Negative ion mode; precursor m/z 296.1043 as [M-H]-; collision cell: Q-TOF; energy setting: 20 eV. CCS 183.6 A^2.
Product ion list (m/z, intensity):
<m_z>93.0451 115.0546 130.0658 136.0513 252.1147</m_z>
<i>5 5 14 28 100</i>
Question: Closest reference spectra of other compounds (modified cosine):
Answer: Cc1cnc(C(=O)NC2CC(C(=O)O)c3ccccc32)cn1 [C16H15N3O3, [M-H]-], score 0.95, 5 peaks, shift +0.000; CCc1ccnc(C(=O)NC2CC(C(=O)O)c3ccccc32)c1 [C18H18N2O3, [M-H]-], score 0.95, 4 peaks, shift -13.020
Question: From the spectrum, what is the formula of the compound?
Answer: C16H15N3O3
Question: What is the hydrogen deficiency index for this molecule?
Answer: 11
Question: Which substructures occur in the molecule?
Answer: carboxylic acid; amide; benzene ring; pyrimidine
Question: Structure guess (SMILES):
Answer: Cc1cc(C(=O)NC2CC(C(=O)O)c3ccccc32)ncn1
